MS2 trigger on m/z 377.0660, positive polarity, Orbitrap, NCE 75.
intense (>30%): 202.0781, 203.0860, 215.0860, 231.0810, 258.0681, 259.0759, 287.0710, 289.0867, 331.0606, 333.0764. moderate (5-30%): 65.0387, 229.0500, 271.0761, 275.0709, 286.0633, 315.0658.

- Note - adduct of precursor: [M+H]+
- Molecular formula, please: C21H12O7
- What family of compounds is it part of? Organoheterocyclic compounds > Benzopyrans > 1-benzopyrans
- Detected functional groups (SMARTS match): carboxylic acid, lactone, phenol, benzene ring
- Proposed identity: 5-Carboxyfluorescein
- Please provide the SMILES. c12cc(O)ccc1C1(OC(=O)c3cc(C(=O)O)ccc31)c1ccc(O)cc1O2
